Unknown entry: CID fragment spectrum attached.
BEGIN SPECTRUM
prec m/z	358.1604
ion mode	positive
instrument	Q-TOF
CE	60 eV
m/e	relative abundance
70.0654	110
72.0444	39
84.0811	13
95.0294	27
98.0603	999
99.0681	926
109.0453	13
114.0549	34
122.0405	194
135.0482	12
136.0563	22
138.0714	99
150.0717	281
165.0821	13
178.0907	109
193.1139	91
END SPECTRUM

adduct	[M+H]+
neutral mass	357.1522
precursor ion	C16H25FN3O3S+
formula	C16H24FN3O3S
rdbe	6
groups	amide, tertiary amine, aniline nitrogen, benzene ring, piperazine, aryl fluoride
smiles	CC(C(=O)NCCN1CCN(c2ccc(F)cc2)CC1)S(C)(=O)=O
name	N-{2-[4-(4-fluorophenyl)piperazin-1-yl]ethyl}-2-methanesulfonylpropanamide
